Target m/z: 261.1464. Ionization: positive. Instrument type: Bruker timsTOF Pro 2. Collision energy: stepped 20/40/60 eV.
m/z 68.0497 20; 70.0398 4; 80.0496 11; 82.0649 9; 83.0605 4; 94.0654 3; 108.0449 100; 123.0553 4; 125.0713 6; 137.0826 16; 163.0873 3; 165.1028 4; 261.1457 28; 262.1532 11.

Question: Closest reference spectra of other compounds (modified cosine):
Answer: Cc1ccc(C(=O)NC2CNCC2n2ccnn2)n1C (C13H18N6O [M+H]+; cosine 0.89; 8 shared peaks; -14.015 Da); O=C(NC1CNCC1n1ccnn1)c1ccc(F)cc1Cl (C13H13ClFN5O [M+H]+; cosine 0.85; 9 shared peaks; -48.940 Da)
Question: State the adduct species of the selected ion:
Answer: [M+H]+
Question: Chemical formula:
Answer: C12H16N6O
Question: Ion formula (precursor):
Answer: C12H17N6O+
Question: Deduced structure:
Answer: Cn1cccc1C(=O)NC1CNCC1n1ccnn1
